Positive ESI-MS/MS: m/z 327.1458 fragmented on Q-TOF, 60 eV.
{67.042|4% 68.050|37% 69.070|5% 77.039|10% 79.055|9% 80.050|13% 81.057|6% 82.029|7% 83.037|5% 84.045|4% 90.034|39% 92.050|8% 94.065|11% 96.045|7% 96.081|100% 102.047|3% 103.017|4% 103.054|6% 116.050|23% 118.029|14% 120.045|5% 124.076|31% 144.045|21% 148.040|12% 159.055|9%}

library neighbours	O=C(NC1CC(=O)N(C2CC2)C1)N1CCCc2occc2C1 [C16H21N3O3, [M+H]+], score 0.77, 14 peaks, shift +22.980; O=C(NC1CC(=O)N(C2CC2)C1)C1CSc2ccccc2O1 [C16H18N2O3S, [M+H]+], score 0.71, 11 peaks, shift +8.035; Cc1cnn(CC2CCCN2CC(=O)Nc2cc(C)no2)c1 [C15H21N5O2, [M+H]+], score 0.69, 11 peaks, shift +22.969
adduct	[M+H]+
candidate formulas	C14H19FN4O4 (-1.6 ppm), C17H18N4O3 (+1.9 ppm), C12H24FN2O5P (-6.6 ppm); 45 CHNOPSFCl formulas within 10 ppm
formula	C17H18N4O3
fragments	96.081 C6H10N+; 90.034 C6H4N+; 68.050 C4H6N+
rdbe	11
smiles	Cc1nnc(-c2cccc(C(=O)NC3CC(=O)N(C4CC4)C3)c2)o1
